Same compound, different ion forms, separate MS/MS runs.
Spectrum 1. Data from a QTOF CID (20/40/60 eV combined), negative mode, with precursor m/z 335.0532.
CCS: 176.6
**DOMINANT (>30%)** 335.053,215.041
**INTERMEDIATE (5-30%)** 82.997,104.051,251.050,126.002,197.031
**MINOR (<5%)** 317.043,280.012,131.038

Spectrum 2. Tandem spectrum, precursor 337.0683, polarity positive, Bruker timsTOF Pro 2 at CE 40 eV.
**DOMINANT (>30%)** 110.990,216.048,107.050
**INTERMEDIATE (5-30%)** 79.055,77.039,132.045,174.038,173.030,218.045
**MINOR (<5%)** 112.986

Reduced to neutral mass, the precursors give 336.0605 from 335.0532 as [M-H]-, 336.0610 from 337.0683 as [M+H]+.
Which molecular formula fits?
C15H16N2O3S2
Note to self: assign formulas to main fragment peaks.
from the [M-H]- precursor, 251.050 C11H11N2O3S-, 215.041 C12H9NOS-, 126.002 C5H4NOS-, 104.051 C7H6N-, 82.997 C4H3S-
Assigned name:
N-[3-(cyclopropylsulfamoyl)-2-methylphenyl]thiophene-3-carboxamide
Structure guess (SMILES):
Cc1c(NC(=O)c2ccsc2)cccc1S(=O)(=O)NC1CC1
